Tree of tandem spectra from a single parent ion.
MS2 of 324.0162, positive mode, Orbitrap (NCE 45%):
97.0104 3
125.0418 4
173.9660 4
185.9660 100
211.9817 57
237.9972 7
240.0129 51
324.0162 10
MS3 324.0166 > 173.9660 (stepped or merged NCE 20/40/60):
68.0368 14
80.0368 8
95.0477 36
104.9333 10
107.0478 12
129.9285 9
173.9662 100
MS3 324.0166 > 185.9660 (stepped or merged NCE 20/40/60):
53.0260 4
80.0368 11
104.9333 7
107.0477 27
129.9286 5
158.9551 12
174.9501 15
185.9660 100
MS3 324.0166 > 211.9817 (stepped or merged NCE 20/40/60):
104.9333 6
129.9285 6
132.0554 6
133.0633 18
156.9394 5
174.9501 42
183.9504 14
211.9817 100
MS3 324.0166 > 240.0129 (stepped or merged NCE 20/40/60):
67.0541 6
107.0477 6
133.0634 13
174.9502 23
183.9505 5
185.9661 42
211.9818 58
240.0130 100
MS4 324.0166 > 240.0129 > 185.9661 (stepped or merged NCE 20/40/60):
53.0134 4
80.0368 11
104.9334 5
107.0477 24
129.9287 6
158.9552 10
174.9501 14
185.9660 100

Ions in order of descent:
C13H15BrN3S+ -(C9H10S)-> C4H5BrN3+
C13H15BrN3S+ -(C8H10S)-> C5H5BrN3+
C13H15BrN3S+ -(C6H8S)-> C7H7BrN3+
C13H15BrN3S+ -(C4H4S)-> C9H11BrN3+ -(C4H6)-> C5H5BrN3+
1. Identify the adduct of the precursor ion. [M+H]+
2. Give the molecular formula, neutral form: C13H14BrN3S
3. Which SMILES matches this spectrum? Brc1cnc(N2CCC(c3ccsc3)CC2)nc1
